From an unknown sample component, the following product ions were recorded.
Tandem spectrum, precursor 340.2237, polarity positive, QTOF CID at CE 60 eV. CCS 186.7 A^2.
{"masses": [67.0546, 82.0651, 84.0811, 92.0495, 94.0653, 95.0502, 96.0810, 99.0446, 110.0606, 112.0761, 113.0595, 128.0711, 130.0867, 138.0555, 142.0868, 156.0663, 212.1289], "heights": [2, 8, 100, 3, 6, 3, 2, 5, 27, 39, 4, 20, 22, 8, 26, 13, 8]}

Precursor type [M+H]+; M(neutral) = 340.2237 - 1.0073 = 339.2164 Da.
Of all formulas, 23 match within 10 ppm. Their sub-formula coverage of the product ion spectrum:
C17H29N3O4 +1.8 ppm, 98%
C11H30N7O3P +4.9 ppm, 78%
C10H26FN9O3 +6.4 ppm, 78%
C13H25N9O2 +9.7 ppm, 91%
With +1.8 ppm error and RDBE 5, C17H29N3O4 fits the fragments better than the alternatives.
Identify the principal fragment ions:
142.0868 C7H12NO2+, loss of C10H18N2O2
130.0867 C6H12NO2+, loss of C11H18N2O2
112.0761 C6H10NO+, loss of C11H20N2O3
110.0606 C6H8NO+, loss of C11H22N2O3
84.0811 C5H10N+, loss of C12H20N2O4; tetrahydropyridinium (piperidine type)
The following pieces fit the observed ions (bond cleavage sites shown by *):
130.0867 *N1CCC(C(=O)O)CC1
Compound: C(NC(=O)N1CCCC(C(=O)N2CCC(C(=O)O)CC2)C1)C(C)C; Formula: C17H29N3O4
